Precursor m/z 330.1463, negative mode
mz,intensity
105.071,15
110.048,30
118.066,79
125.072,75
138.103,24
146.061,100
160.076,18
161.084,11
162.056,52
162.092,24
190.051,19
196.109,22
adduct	[M-H]-
neutral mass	331.1532
formula	C17H21N3O4
smiles	n1(C)nc(C)c(OCC(=O)N(C)Cc2ccc(C(=O)O)cc2)c1C
instrument	Bruker timsTOF Pro 2
collision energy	40 eV
ccs	178.8
